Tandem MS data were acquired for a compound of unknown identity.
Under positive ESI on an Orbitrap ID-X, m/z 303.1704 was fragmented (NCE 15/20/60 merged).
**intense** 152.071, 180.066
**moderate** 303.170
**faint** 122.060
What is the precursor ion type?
[M+H]+
Which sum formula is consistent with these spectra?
C17H22N2O3
2D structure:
O=c1cc(C)n(CC(=O)NCC2CC3C=CC2C3)cc1OC
